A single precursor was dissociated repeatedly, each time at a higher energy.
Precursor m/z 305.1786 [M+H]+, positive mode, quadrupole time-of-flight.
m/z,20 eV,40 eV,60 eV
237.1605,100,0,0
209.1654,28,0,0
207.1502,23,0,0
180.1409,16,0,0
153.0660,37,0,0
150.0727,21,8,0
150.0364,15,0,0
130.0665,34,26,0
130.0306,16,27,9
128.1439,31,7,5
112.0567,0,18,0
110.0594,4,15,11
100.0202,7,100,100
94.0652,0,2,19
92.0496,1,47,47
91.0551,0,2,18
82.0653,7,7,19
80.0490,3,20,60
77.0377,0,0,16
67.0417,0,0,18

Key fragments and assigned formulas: 128.1439 C8H18N+, 67.0417 C4H5N+. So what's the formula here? C13H22F2N4O2. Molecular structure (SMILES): CCC(CC)CN(CC)C(=O)c1cn(C(F)(F)CO)nn1.
